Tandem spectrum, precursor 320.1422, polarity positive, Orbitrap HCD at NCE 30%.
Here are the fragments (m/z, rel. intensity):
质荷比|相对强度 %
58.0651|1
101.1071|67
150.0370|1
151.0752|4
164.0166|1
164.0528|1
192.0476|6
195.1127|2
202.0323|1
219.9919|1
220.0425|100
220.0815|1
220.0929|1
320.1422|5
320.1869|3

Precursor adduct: [M+H]+
What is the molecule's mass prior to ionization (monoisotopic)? 319.1354
Based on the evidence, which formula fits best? C16H21N3O2S
From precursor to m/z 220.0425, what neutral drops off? C5H12N2
Deduced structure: C1(=O)Nc2ccccc2SCC1CC(=O)N1CCN(C)CC1
